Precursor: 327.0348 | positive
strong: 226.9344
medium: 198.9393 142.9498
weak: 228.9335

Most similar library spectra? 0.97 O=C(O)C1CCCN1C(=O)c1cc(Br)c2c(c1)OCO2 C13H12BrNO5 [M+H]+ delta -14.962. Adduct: [M+H]+. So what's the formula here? C13H15BrN2O3. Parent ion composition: C13H16BrN2O3+. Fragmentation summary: 226.9344 C8H4BrO3+; 198.9393 C7H4BrO2+; 142.9498 C5H4Br+. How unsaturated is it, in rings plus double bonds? 7. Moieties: amide, primary amine, benzene ring, pyrrolidine, aryl bromide. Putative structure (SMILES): NCC1CCN(C(=O)c2cc(Br)c3c(c2)OCO3)C1. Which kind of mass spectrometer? Bruker timsTOF Pro 2. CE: 40 eV. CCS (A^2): 169.8.
